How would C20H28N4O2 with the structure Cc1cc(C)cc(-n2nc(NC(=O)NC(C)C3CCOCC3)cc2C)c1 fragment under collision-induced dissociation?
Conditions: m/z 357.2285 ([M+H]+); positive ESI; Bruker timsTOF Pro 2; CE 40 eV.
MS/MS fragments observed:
95.0857 ... 6
145.0891 ... 6
158.0971 ... 6
160.1090 ... 6
161.1081 ... 9
202.1347 ... 51
228.1138 ... 100
245.1399 ... 7
Collision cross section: 201.3
